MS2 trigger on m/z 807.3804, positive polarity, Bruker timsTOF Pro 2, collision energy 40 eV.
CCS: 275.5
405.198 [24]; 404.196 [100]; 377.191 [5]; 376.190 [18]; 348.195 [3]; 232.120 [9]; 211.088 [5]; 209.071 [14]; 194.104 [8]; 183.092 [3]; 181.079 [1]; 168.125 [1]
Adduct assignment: [2M+H]+. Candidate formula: C20H21N9O. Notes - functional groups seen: amide; benzene ring; pyridine; piperidine. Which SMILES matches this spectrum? Cc1c(C(=O)N2CCC(c3nnc(N)[nH]3)CC2)nnn1-c1cccc2cccnc12.
